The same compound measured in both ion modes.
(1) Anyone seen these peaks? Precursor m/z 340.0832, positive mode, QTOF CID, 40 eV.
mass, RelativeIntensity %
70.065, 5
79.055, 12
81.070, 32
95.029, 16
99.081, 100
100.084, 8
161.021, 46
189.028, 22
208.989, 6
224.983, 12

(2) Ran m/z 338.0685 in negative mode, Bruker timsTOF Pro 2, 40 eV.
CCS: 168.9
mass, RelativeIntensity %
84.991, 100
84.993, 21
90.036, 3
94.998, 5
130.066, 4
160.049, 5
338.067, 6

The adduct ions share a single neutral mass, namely 339.0759 from 340.0832 as [M+H]+, 339.0758 from 338.0685 as [M-H]-.
formula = C13H16F3NO4S
fragments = from the [M+H]+ precursor, 224.983 C7H4F3O3S+, 161.021 C7H4F3O+, 99.081 C6H11O+, 81.070 C6H9+, 79.055 C6H7+
smiles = c1(S(=O)(=O)NC(C)C2CCCO2)cccc(OC(F)(F)F)c1
